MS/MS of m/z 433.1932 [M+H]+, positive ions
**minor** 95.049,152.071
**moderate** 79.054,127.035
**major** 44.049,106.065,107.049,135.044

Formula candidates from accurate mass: C23H26F2N2O4 (-0.3 ppm), C20H33ClF4OS (-4.1 ppm), C13H27ClF6N6O (+4.7 ppm); 86 CHNOPSFCl formulas within 5 ppm
Assigned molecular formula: C23H26F2N2O4
Assign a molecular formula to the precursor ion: C23H27F2N2O4+
Main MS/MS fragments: 152.071 C8H10NO2+, 135.044 C8H7O2+, 127.035 C7H5F2+, 107.049 C7H7O+, 106.065 C7H8N+, 79.054 C6H7+, 44.049 C2H6N+
What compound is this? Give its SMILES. CC(NC(=O)Cc1cc(F)cc(F)c1)C(=O)NC(C(=O)OC(C)(C)C)c1ccccc1
Structure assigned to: dapt
Instrument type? Orbitrap ID-X
Collision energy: NCE 60%
